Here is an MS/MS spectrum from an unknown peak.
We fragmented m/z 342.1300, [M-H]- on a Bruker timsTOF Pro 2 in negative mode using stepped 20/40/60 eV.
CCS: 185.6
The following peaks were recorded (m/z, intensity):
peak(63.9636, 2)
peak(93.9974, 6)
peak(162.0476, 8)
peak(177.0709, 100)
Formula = C15H22FN3O3S
Smiles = Cc1cc(CNC(=O)N2CCC(NS(C)(=O)=O)CC2)ccc1F
Name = N-[(4-fluoro-3-methylphenyl)methyl]-4-methanesulfonamidopiperidine-1-carboxamide
